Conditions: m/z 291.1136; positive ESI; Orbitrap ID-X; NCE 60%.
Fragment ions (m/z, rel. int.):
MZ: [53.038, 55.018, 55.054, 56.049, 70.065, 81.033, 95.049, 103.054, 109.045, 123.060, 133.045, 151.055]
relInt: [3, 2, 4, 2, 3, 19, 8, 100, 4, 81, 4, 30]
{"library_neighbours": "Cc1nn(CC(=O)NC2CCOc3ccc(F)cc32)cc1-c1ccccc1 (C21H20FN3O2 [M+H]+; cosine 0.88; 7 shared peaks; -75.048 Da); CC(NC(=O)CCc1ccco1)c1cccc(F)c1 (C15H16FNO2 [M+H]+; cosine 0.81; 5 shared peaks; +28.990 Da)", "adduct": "[M+H]+", "neutral_mass": "290.1067", "candidate_formulas": "C15H15FN2O3 (-1.2 ppm), C9H16FN6O2P (+2.4 ppm), C16H19O3P (-3.0 ppm), C8H15FN8OS (-3.6 ppm), C8H21ClFN4O2P (-3.9 ppm); 21 CHNOPSFCl formulas within 5 ppm", "formula": "C15H15FN2O3", "precursor_ion": "C15H16FN2O3+", "fragments": "151.055 C9H8FO+, 133.045 C9H6F+, 123.060 C8H8F+, 103.054 C8H7+, 81.033 C5H5O+", "diagnostic_ions": "109.045 = fluorobenzyl", "smiles": "O=C(NCc1ccoc1)NC1CCOc2ccc(F)cc21", "name": "1-(6-fluoro-3,4-dihydro-2H-1-benzopyran-4-yl)-3-[(furan-3-yl)methyl]urea"}
